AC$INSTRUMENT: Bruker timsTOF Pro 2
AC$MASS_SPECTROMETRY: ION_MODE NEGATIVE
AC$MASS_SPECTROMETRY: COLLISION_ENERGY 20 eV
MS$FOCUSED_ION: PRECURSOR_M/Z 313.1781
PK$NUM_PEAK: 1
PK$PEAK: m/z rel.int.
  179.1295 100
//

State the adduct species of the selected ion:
[M-H]-
State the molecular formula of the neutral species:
C16H22N6O
Assign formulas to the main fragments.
179.1295 C9H15N4-
Resolved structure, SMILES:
N1(CC)CCN(C(=O)Nc2cnccc2C)CC1c1ncc[nH]1
